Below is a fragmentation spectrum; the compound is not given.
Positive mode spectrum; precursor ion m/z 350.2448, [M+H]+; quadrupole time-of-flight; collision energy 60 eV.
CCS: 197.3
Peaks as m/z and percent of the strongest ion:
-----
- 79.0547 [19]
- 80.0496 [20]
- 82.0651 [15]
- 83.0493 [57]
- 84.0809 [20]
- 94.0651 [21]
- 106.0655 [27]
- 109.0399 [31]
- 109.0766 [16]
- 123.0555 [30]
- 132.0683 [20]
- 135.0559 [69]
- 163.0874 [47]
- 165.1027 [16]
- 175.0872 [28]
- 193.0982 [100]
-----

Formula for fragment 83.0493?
C5H7O+
State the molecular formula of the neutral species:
C19H31N3O3
Identify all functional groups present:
amide; piperidine; pyrazole
Canonical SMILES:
CC(C)COC1CCN(C(=O)c2cc(C3CCOCC3)nn2C)CC1
